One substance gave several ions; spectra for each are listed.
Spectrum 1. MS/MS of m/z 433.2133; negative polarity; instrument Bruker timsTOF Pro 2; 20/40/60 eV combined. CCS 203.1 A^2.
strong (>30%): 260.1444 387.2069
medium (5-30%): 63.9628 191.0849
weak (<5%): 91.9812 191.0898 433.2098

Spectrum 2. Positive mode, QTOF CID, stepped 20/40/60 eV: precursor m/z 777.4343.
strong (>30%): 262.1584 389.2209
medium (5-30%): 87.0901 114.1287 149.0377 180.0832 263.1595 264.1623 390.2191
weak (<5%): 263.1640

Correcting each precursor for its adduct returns 388.2151 from 433.2133 as [M+HCOO]-, 388.2135 from 777.4343 as [2M+H]+.
FORMULA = C17H32N4O4S
FRAGMENTS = from the [2M+H]+ precursor, 262.1584 C11H24N3O2S+; 149.0377 C4H9N2O2S+; 114.1287 C7H16N+; 87.0901 C4H11N2+
SMILES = C1CCCC(N(C)S(=O)(=O)N2CCN(C(=O)NC3CCOCC3)CC2)C1
NAME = 4-[cyclohexyl(methyl)sulfamoyl]-N-(oxan-4-yl)piperazine-1-carboxamide
